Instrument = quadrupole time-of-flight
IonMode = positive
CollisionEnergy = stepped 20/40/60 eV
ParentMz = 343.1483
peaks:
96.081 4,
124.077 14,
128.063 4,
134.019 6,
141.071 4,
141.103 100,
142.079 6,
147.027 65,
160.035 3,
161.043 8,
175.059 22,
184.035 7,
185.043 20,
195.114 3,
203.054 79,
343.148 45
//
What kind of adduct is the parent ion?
[M+H]+
Composition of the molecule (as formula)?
C19H22N2O2S
Propose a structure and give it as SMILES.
O=C1NCC2C1CCCN2C(=O)CCCc1csc2ccccc12
